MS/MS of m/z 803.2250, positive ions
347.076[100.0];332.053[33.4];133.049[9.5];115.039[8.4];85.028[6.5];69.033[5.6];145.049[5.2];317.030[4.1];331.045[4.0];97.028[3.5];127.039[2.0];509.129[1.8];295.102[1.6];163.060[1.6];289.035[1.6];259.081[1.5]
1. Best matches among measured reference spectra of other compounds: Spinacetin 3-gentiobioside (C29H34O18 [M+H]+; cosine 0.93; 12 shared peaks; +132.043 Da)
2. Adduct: [M+H]+
3. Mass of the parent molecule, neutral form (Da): 802.2168
4. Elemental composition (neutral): C34H42O22
5. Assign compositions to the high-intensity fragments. 347.076 C17H15O8+, 332.053 C16H12O8+, 331.045 C16H11O8+, 145.049 C6H9O4+, 133.049 C5H9O4+, 115.039 C5H7O3+, 85.028 C4H5O2+, 69.033 C4H5O+
6. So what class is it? Flavonoid glycosides
7. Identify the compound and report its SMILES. Oc1cc2oc(-c3ccc(O)c(OC)c3)c(OC3OC(COC4OC(CO)C(O)C(O)C4O)C(O)C(O)C3OC3OCC(O)(CO)C3O)c(=O)c2c(O)c1OC
8. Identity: 3-O-[b-D-Apiofuranosyl-(1-2)-[b-D-glucopyranosyl-(
9. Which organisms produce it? Spinacia oleracea
10. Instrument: Orbitrap ID-X
11. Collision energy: merged NCE 15/20/60
